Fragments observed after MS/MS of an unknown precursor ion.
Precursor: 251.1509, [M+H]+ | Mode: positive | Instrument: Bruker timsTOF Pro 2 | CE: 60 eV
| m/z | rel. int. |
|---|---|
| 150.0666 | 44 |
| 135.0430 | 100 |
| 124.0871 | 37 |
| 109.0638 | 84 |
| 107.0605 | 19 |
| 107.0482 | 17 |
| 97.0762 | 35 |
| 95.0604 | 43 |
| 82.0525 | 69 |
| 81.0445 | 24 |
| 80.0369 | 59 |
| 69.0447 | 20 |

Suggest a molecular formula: C12H18N4O2
Substructure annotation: alcohol; urea; pyrimidine
Deduced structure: CCc1ncc(NC(=O)NC2(CO)CCC2)cn1
